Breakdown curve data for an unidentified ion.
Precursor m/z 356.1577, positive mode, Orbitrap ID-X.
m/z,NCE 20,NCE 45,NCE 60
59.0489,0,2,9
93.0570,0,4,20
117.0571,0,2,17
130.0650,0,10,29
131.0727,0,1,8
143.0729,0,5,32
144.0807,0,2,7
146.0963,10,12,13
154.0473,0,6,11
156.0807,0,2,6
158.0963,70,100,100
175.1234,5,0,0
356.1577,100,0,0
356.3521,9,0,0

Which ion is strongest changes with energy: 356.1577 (C17H21F3N3O2+) at the low end, 158.0963 (C11H12N+) at the high end.
Identify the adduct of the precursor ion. [M+H-H2O]+
Annotate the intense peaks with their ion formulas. 158.0963 C11H12N+, 154.0473 C5H7F3NO+, 146.0963 C10H12N+, 143.0729 C10H9N+, 130.0650 C9H8N+, 117.0571 C8H7N+, 93.0570 C6H7N+
What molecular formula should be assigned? C17H22F3N3O3
Putative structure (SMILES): CC(C)(NC(=O)C(F)(F)F)C(=O)N1CCC(O)(Cc2ccccn2)CC1
